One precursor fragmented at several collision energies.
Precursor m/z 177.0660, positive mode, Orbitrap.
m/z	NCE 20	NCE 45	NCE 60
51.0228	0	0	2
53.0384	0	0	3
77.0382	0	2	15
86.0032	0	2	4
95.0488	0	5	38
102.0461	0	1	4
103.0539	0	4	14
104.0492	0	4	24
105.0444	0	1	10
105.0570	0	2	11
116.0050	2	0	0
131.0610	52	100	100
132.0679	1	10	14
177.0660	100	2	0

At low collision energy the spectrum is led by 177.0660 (C9H9N2O2+); at high energy, 131.0610 (C8H7N2+) takes over.
Q: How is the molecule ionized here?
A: [M+H]+
Q: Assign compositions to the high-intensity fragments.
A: 132.0679 C8H8N2+, 131.0610 C8H7N2+, 77.0382 C6H5+
Q: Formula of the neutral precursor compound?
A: C9H8N2O2
Q: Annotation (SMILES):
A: n1cc2ccc(CC(=O)O)cc2[nH]1
Q: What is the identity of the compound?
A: 2-(1H-indazol-6-yl)acetic acid
